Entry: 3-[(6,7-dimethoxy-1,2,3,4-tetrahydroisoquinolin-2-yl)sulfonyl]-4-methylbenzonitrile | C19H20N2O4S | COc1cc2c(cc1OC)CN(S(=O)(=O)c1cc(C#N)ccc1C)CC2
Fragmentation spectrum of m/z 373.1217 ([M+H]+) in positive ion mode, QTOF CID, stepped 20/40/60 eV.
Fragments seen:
**MAJOR** 164.0834 [C10H12O2+], 192.1023 [C11H14NO2+], 193.1094 [C11H15NO2+]
**MODERATE** 121.0649 [C8H9O+], 146.0602 [C9H8NO+], 148.0758 [C9H10NO+], 149.0603 [C9H9O2+], 161.0602 [C10H9O2+], 161.0834 [C10H11NO+], 162.0916 [C10H12NO+], 176.0786, 177.0797 [C10H11NO2+], 178.0866 [C10H12NO2+], 373.1205 [C19H21N2O4S+]
**MINOR** 91.0541 [C7H7+], 103.0544 [C8H7+], 105.0700 [C8H9+], 133.0648 [C9H9O+], 147.0675 [C9H9NO+]
Collision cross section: 189.6
